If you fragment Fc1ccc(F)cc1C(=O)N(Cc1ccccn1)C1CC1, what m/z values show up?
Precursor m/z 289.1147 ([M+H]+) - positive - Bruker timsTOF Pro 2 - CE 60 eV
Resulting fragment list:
63.0232 3 C5H3+
92.0503 3
93.0141 2
113.0205 100 C6H3F2+
141.0155 34 C7H3F2O+
141.0273 6
Ion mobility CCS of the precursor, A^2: 160.3
